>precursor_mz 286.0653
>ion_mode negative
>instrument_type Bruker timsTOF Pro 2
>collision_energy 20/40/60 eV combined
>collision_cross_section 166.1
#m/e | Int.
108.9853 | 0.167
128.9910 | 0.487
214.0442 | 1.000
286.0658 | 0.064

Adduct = [M-H]-
Candidate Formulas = C13H15ClFNO3 (+0.4 ppm), C8H19Cl2N5S (-4.3 ppm), C8H15F2N3O4S (-8.9 ppm); 41 CHNOPSFCl formulas within 10 ppm
Formula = C13H15ClFNO3
Fragments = 214.0442 C10H10ClFNO-, 128.9910 C6H3ClF-, 108.9853 C6H2Cl-
Smiles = CC(C)N(CCC(=O)O)C(=O)c1ccc(Cl)c(F)c1
